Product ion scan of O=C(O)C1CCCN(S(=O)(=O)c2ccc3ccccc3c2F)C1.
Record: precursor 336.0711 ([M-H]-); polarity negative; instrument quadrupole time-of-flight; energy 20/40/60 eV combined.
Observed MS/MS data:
125.039 24
127.055 34
140.049 11
142.066 11
143.050 6
144.003 4
145.045 16
181.101 7
181.105 6
191.017 36
200.004 5
272.076 100
292.080 91
316.070 3
336.069 38
